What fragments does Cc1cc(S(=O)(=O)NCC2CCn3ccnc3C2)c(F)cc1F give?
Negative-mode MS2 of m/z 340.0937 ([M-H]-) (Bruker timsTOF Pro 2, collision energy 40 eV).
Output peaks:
173.0076 1000 | 206.0102 713 | 127.0364 582 | 176.0880 357 | 186.0028 347 | 109.0455 223 | 64.9697 223 | 190.9972 122 | 206.0011 112 | 122.0417 102 | 340.0974 100 | 185.9951 98
CCS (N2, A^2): 194.8
